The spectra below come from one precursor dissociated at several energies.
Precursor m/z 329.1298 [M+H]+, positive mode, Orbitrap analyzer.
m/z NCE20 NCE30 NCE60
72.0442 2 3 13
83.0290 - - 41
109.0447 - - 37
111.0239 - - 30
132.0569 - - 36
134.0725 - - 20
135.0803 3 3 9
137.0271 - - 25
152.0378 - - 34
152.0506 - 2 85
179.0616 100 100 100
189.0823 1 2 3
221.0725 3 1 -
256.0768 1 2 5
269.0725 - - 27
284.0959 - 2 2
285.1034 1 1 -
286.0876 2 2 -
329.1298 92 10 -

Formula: C18H17FN2O3
Smiles: COc1ccc(C2CN(c3nc4ccc(F)cc4o3)CCO2)cc1
